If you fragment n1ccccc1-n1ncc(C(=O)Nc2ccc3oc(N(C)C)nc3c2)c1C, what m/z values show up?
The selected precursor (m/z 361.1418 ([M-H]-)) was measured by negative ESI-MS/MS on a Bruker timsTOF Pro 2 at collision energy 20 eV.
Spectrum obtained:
high [above 30% of base peak]: 158.0718 [C9H8N3-] / 184.0525 [C10H6N3O-] / 361.1423 [C19H17N6O2-]
mid [5-30%]: 176.0831 [C9H10N3O-]
low [below 5%]: 186.0587
